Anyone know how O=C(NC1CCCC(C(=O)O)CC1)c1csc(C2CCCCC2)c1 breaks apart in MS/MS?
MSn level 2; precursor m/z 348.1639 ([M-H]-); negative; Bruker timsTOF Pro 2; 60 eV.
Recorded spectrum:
LARGE, above 30% of base peak: 165.0749. MEDIUM, 5-30%: 139.0581.
